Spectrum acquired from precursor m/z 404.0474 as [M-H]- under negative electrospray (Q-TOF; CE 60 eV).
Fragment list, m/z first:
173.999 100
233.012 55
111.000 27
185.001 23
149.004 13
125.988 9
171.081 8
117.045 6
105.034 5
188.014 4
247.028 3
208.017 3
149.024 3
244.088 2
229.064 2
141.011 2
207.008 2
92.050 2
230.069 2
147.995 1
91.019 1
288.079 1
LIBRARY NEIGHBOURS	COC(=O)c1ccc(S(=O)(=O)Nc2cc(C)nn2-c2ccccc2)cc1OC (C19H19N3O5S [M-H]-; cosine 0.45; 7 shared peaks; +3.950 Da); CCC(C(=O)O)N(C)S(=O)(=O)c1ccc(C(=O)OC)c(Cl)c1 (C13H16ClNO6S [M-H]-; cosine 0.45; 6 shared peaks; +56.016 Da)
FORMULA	C18H16ClN3O4S
FRAGMENTS	111.000 C6H4Cl-, 105.034 C7H5O-
GROUPS	ester; methoxy; sulfonamide; benzene ring; pyrazole; aryl chloride
SMILES	COC(=O)c1ccc(S(=O)(=O)Nc2cc(C)nn2-c2ccccc2)cc1Cl
